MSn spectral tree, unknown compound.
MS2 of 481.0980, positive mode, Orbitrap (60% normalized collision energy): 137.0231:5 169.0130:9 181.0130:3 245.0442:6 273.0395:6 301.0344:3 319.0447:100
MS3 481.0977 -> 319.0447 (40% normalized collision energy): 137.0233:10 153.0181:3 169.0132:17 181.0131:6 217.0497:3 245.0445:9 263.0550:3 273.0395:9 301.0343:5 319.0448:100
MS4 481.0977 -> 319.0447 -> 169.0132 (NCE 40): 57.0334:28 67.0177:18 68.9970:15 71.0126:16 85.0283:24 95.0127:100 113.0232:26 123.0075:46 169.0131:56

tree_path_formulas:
C21H21O13+ -(C6H10O5)-> C15H11O8+
Q: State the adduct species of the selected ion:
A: [M+H]+
Q: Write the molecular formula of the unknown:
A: C21H20O13
Q: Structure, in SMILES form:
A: O=c1c(O)c(-c2ccc(O)c(O)c2)oc2c(OC3OC(CO)C(O)C(O)C3O)c(O)cc(O)c12
Q: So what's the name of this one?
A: Gossypin
